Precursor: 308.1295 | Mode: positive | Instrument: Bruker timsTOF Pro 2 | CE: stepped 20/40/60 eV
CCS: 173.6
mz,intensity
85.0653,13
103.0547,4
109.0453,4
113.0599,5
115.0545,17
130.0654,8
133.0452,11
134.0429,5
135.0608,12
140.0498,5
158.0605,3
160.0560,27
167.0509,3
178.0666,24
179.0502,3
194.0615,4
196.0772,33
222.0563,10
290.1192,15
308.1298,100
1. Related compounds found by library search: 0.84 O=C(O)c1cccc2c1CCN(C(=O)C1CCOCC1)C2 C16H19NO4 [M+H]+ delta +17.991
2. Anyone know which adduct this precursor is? [M+H]+
3. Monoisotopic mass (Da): 307.1220
4. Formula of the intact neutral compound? C16H18FNO4
5. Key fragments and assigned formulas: 290.1192 C16H17FNO3+, 196.0772 C10H11FNO2+, 178.0666 C10H9FNO+, 160.0560 C10H7FN+, 135.0608 C9H8F+, 133.0452 C9H6F+, 115.0545 C9H7+, 85.0653 C5H9O+
6. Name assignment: 6-fluoro-2-(oxane-4-carbonyl)-1,2,3,4-tetrahydroisoquinoline-7-carboxylic acid
7. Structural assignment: O=C(O)c1cc2c(cc1F)CCN(C(=O)C1CCOCC1)C2
